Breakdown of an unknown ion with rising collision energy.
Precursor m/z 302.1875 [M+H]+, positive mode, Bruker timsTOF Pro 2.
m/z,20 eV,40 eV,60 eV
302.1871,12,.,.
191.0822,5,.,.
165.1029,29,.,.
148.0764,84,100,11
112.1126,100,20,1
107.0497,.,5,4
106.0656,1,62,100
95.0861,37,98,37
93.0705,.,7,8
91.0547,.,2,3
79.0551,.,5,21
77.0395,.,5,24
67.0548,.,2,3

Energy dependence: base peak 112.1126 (C7H14N+) at low CE -> 106.0656 (C7H8N+) at high CE.
- Composition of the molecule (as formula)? C17H23N3O2
- Assigned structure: CC(=O)Nc1cccc(CNC(=O)NCC2CC=CCC2)c1
